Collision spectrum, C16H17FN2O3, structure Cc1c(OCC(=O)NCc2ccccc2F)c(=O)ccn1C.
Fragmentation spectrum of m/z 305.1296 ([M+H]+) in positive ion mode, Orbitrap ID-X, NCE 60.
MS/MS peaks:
152.0702 100 C8H10NO2+
180.0654 10 C9H10NO3+
122.0596 6 C7H8NO+
94.0647 2 C6H8N+
